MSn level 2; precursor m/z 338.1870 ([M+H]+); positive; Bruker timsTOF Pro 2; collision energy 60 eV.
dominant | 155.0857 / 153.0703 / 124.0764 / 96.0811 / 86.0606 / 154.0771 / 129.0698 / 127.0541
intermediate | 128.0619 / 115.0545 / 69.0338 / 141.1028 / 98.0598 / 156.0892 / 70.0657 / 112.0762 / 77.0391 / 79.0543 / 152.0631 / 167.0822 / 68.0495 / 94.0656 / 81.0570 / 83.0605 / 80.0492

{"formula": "C20H23N3O2", "precursor_ion": "C20H24N3O2+", "groups": "lactam; urea; benzene ring", "smiles": "O=C(NCCc1cccc2ccccc12)N1CC(N2CCCC2=O)C1"}
